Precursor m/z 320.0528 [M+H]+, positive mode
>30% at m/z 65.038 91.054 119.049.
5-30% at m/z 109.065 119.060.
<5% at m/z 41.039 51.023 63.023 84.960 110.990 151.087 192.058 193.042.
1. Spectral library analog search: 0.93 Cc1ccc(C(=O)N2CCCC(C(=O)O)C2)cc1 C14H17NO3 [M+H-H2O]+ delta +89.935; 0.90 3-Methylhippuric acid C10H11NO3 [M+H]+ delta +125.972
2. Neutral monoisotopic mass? 319.0449
3. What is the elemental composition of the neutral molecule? C14H13N3O2S2
4. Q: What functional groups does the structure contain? amide; benzene ring; thiophene
5. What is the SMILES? Cc1cccc(C(=O)NNC(=S)NC(=O)c2cccs2)c1
6. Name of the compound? N-{[2-(3-methylbenzoyl)hydrazino]carbothioyl}thiophene-2-carboxamide
7. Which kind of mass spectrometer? Orbitrap ID-X, MSn scans merged into one pseudo-MS2
8. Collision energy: stepped or merged NCE 15/20/40/60
